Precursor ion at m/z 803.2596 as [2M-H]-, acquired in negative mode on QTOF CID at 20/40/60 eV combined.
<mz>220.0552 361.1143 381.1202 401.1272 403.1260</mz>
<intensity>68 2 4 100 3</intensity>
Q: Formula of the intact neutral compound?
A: C17H21F3N4O2S
Q: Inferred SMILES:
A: COc1cccc(Cc2nnc(NC(=O)NC(C(C)(C)C)C(F)(F)F)s2)c1
